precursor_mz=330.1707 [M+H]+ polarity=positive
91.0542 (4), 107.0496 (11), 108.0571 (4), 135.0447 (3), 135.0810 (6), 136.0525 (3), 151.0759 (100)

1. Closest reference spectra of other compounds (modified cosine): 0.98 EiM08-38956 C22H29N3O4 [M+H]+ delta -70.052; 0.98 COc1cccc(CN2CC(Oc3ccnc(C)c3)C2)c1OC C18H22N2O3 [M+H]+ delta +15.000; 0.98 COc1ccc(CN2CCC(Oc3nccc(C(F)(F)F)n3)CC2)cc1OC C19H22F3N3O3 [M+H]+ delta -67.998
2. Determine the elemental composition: C19H23NO4
3. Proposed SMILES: CCC(Oc1ccccc1)C(=O)NCc1ccc(OC)c(OC)c1
4. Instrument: Bruker timsTOF Pro 2
5. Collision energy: 40 eV
6. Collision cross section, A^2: 184.0
